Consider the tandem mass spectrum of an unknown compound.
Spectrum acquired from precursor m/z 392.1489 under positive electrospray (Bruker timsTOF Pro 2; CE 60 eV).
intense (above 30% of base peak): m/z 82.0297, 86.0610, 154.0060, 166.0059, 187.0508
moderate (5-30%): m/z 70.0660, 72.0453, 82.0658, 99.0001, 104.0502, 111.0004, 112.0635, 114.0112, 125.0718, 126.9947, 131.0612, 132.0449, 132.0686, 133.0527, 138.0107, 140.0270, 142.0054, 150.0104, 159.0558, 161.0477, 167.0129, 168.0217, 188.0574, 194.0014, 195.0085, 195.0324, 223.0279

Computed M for [M+H]+: 392.1489 - 1.0073 = 391.1416
Mass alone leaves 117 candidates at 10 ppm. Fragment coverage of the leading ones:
C18H22ClN5O3 +1.3 ppm, 100%
C17H22N5O4P +1.7 ppm, 100%
C16H21N7O3S -2.6 ppm, 96%
C17H30NO3PS2 +2.9 ppm, 84%
C16H18FN7O4 +3.1 ppm, 100%
Product-ion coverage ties C18H22ClN5O3 with C17H22N5O4P; formula assigned as C18H22ClN5O3 (+1.3 ppm, RDBE 10).
Annotated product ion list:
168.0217 C8H7ClNO+, loss of C10H16N4O2
166.0059 C8H5ClNO+, loss of C10H18N4O2
154.0060 C7H5ClNO+, loss of C11H18N4O2
138.0107 C7H5ClN+, loss of C11H18N4O3
86.0610 C4H8NO+, loss of C14H15ClN4O2
Candidate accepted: CN(C)C(=O)Cn1cc(C(=O)Nc2cc(Cl)ccc2OCC2CCC2)nn1, C18H22ClN5O3.
